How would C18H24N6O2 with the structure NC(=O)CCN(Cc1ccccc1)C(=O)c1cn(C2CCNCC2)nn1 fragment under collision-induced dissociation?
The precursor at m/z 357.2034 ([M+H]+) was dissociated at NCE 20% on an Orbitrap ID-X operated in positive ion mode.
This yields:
strong (>30%): 84.080 [C5H10N+] 274.130 [C13H16N5O2+]
medium (5-30%): 91.054 [C7H7+] 219.113 257.103 [C13H13N4O2+] 298.166 [C16H20N5O+] 340.176 [C18H22N5O2+] 357.203 [C18H25N6O2+]
